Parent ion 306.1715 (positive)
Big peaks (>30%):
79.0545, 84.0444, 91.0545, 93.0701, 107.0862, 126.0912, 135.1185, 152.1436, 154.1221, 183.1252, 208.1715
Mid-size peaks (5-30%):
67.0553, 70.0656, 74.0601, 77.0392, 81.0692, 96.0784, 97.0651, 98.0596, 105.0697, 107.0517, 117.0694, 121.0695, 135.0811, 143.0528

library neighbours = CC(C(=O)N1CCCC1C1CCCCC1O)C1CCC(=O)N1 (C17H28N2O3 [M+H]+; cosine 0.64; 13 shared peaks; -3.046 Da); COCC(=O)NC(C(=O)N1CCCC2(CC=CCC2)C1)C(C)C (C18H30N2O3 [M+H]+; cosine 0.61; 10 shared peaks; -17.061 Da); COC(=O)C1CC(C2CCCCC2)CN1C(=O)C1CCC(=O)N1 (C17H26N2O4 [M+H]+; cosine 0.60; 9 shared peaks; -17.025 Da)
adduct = [M+H]+
candidate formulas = C14H24FNO5 (+1.2 ppm), C17H23NO4 (+5.0 ppm), C12H23F4NO3 (+9.2 ppm); 18 CHNOPSFCl formulas within 10 ppm
formula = C17H23NO4
fragments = 154.1221 C9H16NO+, 107.0862 C8H11+, 93.0701 C7H9+, 91.0545 C7H7+, 84.0444 C4H6NO+
diagnostic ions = 91.0545 = benzyl/tropylium
smiles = CC(Oc1cccc(CO)c1)C(=O)N1CC2(CCCOC2)C1
instrument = Bruker timsTOF Pro 2
collision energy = 40 eV
ccs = 174.9
